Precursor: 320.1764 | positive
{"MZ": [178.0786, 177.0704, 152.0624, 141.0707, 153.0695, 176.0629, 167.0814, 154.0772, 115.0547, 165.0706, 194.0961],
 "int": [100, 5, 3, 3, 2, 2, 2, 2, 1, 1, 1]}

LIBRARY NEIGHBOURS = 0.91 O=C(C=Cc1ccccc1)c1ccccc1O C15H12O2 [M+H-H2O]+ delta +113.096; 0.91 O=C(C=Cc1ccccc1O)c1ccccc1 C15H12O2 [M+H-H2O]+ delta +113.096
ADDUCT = [M+H]+
NEUTRAL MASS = 319.1685
CANDIDATE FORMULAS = C20H21N3O (+2.1 ppm), C15H21F4N3 (+6.2 ppm), C9H23F2N5O5 (+7.5 ppm), C17H25N3OS (-8.5 ppm); 23 CHNOPSFCl formulas within 10 ppm
FORMULA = C20H21N3O
RDBE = 12
GROUPS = amide; benzene ring; imidazole
SMILES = CCC(=O)NCc1ccccc1-c1ccc(Cn2ccnc2)cc1
NAME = N-({4'-[(1H-imidazol-1-yl)methyl]-[1,1'-biphenyl]-2-yl}methyl)propanamide
INSTRUMENT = Bruker timsTOF Pro 2
COLLISION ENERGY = 60 eV
CCS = 174.0
